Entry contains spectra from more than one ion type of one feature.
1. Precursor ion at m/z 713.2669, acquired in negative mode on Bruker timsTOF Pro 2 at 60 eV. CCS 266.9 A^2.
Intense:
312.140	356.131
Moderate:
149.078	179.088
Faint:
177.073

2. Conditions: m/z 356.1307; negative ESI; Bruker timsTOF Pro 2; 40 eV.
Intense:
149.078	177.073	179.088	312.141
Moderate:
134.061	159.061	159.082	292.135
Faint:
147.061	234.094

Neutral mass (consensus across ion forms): 357.1371 from 713.2669 as [2M-H]-; 357.1380 from 356.1307 as [M-H]-
{"formula": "C20H20FNO4", "fragments": "from the [M-H]- precursor, 312.141 C19H19FNO2-; 179.088 C11H12FO-; 177.073 C11H10FO-; 159.061 C11H8F-; 149.078 C10H10F-", "smiles": "O=C(O)c1ccc(C(=O)NCC2(c3ccc(F)cc3)CCOCC2)cc1", "name": "4-({[4-(4-fluorophenyl)oxan-4-yl]methyl}carbamoyl)benzoic acid"}
